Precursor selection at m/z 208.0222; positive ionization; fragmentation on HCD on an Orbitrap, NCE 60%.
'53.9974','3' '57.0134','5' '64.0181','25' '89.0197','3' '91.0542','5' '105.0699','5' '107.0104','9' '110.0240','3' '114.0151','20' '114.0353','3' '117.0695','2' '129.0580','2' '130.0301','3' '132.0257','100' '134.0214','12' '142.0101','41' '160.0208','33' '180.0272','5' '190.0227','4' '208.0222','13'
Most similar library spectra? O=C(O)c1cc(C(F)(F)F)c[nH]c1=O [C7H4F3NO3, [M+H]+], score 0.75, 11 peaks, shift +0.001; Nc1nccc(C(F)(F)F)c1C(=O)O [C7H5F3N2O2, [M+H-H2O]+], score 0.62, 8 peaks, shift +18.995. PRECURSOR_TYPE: [M+H]+. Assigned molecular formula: C7H4F3NO3. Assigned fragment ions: 160.0208 C6H4F2NO2+; 142.0101 C6H2F2NO+; 64.0181 C4H2N+. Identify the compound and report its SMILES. C(F)(F)(F)c1ccc(C(=O)O)c(=O)[nH]1.
